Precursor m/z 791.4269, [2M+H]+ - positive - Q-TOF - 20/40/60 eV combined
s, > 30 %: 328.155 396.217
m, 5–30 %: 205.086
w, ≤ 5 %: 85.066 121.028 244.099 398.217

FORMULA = C24H29NO4
FRAGMENTS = 396.217 C24H30NO4+; 328.155 C19H22NO4+; 205.086 C12H13O3+
GROUPS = amide; methoxy; benzene ring
SMILES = COc1ccc(N(C(=O)c2ccc(OCC3CCCO3)cc2)C(C)C2CC2)cc1
